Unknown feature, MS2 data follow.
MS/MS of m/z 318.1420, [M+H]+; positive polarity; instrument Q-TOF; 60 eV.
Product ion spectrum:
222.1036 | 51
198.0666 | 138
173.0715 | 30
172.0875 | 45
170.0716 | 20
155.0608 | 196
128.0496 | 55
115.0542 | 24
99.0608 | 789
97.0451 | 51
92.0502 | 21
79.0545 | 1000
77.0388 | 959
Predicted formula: C17H17F2N3O. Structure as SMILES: O=C(Nc1ccc(-c2ccccc2)nn1)C1(C(F)F)CCCC1.
